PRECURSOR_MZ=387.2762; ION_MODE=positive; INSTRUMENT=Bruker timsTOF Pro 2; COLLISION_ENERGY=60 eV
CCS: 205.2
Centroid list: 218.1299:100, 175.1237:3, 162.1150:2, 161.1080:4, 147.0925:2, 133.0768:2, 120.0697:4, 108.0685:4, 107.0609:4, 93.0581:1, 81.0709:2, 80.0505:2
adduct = [M+H]+
neutral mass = 386.2682
formula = C22H34N4O2
smiles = CC1(C)CN(C(=O)NCC2CCN(c3ccncc3)CC2)CC2(CCCC2)O1
name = 7,7-dimethyl-N-{[1-(pyridin-4-yl)piperidin-4-yl]methyl}-6-oxa-9-azaspiro[4.5]decane-9-carboxamide
